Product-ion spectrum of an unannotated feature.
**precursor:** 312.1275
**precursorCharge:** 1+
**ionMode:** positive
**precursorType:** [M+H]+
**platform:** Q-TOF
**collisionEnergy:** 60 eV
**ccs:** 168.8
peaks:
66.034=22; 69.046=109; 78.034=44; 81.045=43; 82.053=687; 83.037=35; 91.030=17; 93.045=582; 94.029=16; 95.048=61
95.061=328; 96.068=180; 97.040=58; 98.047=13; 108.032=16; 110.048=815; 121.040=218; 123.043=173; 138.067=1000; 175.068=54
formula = C13H15F2N5O2
name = 1-[6-(2,2-difluoroethoxy)pyridin-2-yl]-3-(3,5-dimethyl-1H-pyrazol-4-yl)urea
smiles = Cc1n[nH]c(C)c1NC(=O)Nc1cccc(OCC(F)F)n1
